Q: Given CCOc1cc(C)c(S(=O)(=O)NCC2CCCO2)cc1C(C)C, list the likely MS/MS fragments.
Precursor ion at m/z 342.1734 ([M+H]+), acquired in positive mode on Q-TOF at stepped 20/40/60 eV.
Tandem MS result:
m/z	RelativeIntensity	annotation
77.0387	124	C6H5+
84.0808	246	C5H10N+
91.0542	328	C7H7+
93.0699	126
105.0701	343	C8H9+
116.0621	144	C9H8+
121.1014	303	C9H13+
131.0859	208	C10H11+
149.0965	910	C10H13O+
177.1282	528	C12H17O+
193.1230	195
241.0900	999	C12H17O3S+
Collision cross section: 184.5
